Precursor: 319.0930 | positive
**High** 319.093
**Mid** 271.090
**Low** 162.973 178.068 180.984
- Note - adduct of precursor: [M+H]+
- Formula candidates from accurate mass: C16H18N2OS2 (-1.0 ppm), C10H17F3N2O4S (-1.2 ppm), C8H11F5N6O2 (-2.0 ppm), C14H19ClO6 (-4.1 ppm), C10H15ClN6O4 (+4.4 ppm); 36 CHNOPSFCl formulas within 5 ppm
- Which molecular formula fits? C16H18N2OS2
- Top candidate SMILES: CSc1nc2c(c(=O)n1-c1cc(C)cc(C)c1)SC(C)C2
- MS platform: Orbitrap ID-X
- Energy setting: 20% (normalized)
